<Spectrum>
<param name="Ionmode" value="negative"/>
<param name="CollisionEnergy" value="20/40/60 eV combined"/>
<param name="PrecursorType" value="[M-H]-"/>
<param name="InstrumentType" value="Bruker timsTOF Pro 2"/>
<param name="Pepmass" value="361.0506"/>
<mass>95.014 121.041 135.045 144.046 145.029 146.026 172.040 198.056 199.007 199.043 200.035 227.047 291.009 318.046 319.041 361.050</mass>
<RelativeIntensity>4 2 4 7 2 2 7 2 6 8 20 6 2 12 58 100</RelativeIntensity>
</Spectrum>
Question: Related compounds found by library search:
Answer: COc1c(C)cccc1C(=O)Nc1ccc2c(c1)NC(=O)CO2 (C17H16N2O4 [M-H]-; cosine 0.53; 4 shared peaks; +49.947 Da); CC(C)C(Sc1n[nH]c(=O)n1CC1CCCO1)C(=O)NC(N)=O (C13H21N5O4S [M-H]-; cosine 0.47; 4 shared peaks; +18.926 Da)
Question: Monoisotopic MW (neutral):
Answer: 362.0573
Question: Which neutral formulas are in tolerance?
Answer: C16H14N2O6S (+1.7 ppm), C9H18Cl2FN6O2P (-3.1 ppm), C9H14F3N4O6P (-6.7 ppm), C9H14F4N6OS2 (-7.7 ppm); 153 CHNOPSFCl formulas within 10 ppm
Question: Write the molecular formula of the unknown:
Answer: C16H14N2O6S
Question: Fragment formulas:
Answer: 319.041 C14H11N2O5S-; 318.046 C15H12NO5S-; 199.007 C8H7O4S-
Question: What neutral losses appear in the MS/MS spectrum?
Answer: CHNO (isocyanic acid) to 318.046
Question: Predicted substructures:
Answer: lactam, aniline nitrogen, sulfonamide, benzene ring
Question: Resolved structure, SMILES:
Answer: O=C1COc2ccc(NS(=O)(=O)c3ccc4c(c3)OCCO4)cc2N1
